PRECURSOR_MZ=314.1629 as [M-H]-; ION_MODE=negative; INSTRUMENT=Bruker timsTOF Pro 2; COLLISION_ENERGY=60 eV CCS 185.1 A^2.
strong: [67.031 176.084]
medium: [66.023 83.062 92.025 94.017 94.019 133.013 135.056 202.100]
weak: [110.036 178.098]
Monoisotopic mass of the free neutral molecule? 315.1695. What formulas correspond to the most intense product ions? 202.100 C11H12N3O-; 178.098 C9H12N3O-; 176.084 C9H10N3O-; 135.056 C7H7N2O-; 92.025 C4H2N3-; 83.062 C4H7N2-; 67.031 C3H3N2-; 66.023 C3H2N2-. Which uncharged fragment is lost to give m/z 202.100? C5H8N2O. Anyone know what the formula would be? C16H21N5O2. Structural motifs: amide; pyrrolidine; imidazole. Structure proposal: CC(C)c1noc(C23CCCC2CN(C(=O)c2cnc[nH]2)C3)n1.
